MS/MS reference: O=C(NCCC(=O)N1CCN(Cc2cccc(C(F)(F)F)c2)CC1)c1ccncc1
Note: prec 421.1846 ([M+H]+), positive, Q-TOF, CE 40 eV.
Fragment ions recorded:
major (above 30% of base peak): 106.029 [C6H4NO+]	123.056 [C6H7N2O+]	135.056 [C7H7N2O+]	159.042 [C8H6F3+]	177.066 [C9H9N2O2+]	245.127 [C12H16F3N2+]
moderate (5-30%): 85.076 [C4H9N2+]	299.137 [C15H18F3N2O+]
Collision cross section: 192.6
